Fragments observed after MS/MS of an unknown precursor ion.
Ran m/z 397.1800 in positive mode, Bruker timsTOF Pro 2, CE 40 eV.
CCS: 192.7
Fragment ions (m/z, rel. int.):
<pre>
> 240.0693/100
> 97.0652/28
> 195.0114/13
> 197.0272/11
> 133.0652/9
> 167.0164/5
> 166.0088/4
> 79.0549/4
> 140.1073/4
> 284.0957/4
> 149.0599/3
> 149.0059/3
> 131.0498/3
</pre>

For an [M+H]+ ion, the uncharged species has mass 397.1800 - 1.0073 = 396.1727 Da.
Within 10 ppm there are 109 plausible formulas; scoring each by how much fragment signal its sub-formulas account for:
C17H22F2N6O3 +1.5 ppm, 94%
C19H28N2O5S +2.1 ppm, 98%
C17H30F2N2O2S2 +2.6 ppm, 84%
C21H25N4O2P +3.1 ppm, 94%
Taking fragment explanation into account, C19H28N2O5S ranks highest (+2.1 ppm; RDBE 7).
Which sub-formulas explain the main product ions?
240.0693 C11H14NO3S+, loss of C8H15NO2
197.0272 C9H9O3S+, loss of C10H20N2O2
195.0114 C9H7O3S+, loss of C10H22N2O2
133.0652 C9H9O+, loss of C10H20N2O4S
97.0652 C6H9O+, loss of C13H20N2O4S
Possible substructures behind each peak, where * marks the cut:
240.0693 *C(=O)c1cc(C)c(C)c(S(=O)(=O)N(C)C)c1
197.0272 *C(=O)c1cc(C)c(C)c(S(*)(=O)=O)c1
195.0114 *C(=O)c1cc(C)c(C)c(S(*)(=O)=O)c1
133.0652 *C(=O)c1cc(*)c(C)c(C)c1
These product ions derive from C12(CCCOC1)CN(C(=O)c1cc(C)c(C)c(S(=O)(=O)N(C)C)c1)CCO2, molecular formula C19H28N2O5S.
